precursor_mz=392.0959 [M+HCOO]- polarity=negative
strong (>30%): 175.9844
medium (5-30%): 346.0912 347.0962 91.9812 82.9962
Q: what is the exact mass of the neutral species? 347.0973
Possible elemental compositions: C11H21ClF2N3O3P (0.0 ppm), C13H13N7O5 (-0.3 ppm), C13H21N3O4S2 (+1.0 ppm), C16H17F4NOS (+2.9 ppm), C16H23ClFNS2 (+9.4 ppm); 85 CHNOPSFCl formulas within 10 ppm
Molecular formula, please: C13H21N3O4S2
Identify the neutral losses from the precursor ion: CH2O2 (formic acid from the adduct) to 346.0912
Contained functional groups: amide; methoxy; tertiary amine; sulfonamide; pyrrolidine; thiophene
Enter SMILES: CNS(=O)(=O)c1csc(C(=O)NC2CCN(CCOC)C2)c1
Name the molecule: N-[1-(2-methoxyethyl)pyrrolidin-3-yl]-4-(methylsulfamoyl)thiophene-2-carboxamide
Instrument: Bruker timsTOF Pro 2
CE: stepped 20/40/60 eV
CCS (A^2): 191.0
